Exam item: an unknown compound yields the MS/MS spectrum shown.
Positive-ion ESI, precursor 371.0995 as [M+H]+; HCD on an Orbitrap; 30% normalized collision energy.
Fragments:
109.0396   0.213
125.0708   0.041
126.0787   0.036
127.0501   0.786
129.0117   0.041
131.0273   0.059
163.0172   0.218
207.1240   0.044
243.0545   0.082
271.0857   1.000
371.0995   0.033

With [M+H]+ as the ion type, we get M = 371.0995 - 1.0073 = 370.0922.
How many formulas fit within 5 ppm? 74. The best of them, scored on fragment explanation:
C12H17F3N4O4S -0.1 ppm, 100%
C10H11F5N8O2 -0.8 ppm, 94%
C18H10N8O2 -1.2 ppm, 94%
C20H13F3N2O2 -1.9 ppm, 94%
C14H21ClF2N2O3S -2.0 ppm, 95%
Assigned: C12H17F3N4O4S; ppm error -0.1; rings + double bonds 5.
Going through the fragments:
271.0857 C10H15N4O3S+, loss of C2H3F3O
243.0545 C8H11N4O3S+, loss of C4H7F3O
131.0273 C4H7N2OS+, loss of C8H11F3N2O3
129.0117 C4H5N2OS+, loss of C8H13F3N2O3
126.0787 C6H10N2O+, loss of C6H8F3N2O3S
125.0708 C6H9N2O+, loss of C6H9F3N2O3S
Which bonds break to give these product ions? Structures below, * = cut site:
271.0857 *C(=O)N1CCCN(S(=O)(=O)c2cn(C)cn2)CC1
126.0787 *C(=O)N1CCCN(*)CC1
125.0708 *C(=O)N1CCCN(*)CC1
Assigned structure Cn1cnc(S(=O)(=O)N2CCCN(C(=O)OCC(F)(F)F)CC2)c1; molecular formula C12H17F3N4O4S.
